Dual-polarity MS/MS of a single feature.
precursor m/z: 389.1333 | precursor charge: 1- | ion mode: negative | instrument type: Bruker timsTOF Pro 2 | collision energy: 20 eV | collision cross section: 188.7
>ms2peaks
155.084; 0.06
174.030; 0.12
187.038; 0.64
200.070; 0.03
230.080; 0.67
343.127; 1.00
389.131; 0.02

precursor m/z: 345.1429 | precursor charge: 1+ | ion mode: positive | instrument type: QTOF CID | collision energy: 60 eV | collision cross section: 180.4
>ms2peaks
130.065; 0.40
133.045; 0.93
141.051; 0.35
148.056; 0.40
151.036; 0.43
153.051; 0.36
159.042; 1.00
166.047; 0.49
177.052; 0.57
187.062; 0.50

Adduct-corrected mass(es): 344.1351 from 389.1333 as [M+HCOO]-, 344.1356 from 345.1429 as [M+H]+.
Question: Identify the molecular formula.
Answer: C16H19F3N2O3
Question: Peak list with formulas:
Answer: from the [M+H]+ precursor, 187.062 C11H9NO2+; 177.052 C8H8F3O+; 166.047 C9H6F2N+; 159.042 C8H6F3+; 133.045 C9H6F+
Question: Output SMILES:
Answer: O=C(NC1CCOC1)N1CCOC(c2ccc(C(F)(F)F)cc2)C1
